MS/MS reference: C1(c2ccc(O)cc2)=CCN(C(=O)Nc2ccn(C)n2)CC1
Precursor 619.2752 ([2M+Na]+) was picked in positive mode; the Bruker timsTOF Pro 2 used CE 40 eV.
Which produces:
LARGE (above 30% of base peak) | 321.1326 [C16H18N4NaO2+]
MEDIUM (5-30%) | 146.0327 [C5H5N3NaO+]
SMALL (below 5%) | 198.0907
Ion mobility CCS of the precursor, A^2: 267.6
